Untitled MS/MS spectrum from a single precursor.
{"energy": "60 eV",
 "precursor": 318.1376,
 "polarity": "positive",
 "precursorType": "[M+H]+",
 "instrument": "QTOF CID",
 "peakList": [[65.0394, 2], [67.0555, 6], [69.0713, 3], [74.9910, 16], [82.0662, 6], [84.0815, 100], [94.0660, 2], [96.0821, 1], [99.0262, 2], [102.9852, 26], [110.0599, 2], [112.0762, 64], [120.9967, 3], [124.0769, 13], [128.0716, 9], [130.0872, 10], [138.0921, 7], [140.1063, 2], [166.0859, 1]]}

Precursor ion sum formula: C14H24NO5S+. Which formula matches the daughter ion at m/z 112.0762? C6H10NO+. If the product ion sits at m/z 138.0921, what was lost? C6H12O4S. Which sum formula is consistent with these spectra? C14H23NO5S. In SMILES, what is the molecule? OC(=O)C1CCCN(C(=O)CCS(=O)(=O)C2CCCC2)C1.
